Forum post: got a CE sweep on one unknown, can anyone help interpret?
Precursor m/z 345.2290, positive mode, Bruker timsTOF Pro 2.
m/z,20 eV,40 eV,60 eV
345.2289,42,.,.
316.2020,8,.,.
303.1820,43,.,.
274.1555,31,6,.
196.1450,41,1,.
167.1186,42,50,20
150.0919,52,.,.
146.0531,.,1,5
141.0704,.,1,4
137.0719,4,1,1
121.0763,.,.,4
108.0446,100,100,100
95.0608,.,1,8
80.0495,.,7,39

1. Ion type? [M+H]+
2. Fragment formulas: 303.1820 C16H23N4O2+; 196.1450 C10H18N3O+; 167.1186 C9H15N2O+; 150.0919 C9H12NO+; 108.0446 C6H6NO+; 80.0495 C5H6N+
3. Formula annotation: C19H28N4O2
4. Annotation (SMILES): CC(C)Oc1ccc(CNCC2CCCOC2c2ccnn2C)cn1
5. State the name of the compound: {[(2R,3S)-2-(1-methyl-1H-pyrazol-5-yl)oxan-3-yl]methyl}({[6-(propan-2-yloxy)pyridin-3-yl]methyl})amine
